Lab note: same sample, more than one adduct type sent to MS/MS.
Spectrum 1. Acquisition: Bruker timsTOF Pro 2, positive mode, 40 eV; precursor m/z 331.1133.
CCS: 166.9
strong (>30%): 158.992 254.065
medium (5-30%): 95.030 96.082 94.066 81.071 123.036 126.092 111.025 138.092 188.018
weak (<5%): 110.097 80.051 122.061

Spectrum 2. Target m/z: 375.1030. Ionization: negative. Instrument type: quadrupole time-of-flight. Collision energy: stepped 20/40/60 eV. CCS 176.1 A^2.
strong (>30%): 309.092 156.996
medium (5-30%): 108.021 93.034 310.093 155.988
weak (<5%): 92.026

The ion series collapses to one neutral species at 330.1060 from 331.1133 as [M+H]+; 330.1048 from 375.1030 as [M+HCOO]-.
FORMULA: C14H19FN2O4S
FRAGMENTS: from the [M+H]+ precursor, 254.065 C12H13FNO2S+, 158.992 C6H4FO2S+, 96.082 C6H10N+, 95.030 C6H4F+, 81.071 C6H9+
SMILES: CNC(=O)CC1(O)CCCN(S(=O)(=O)c2ccccc2F)C1
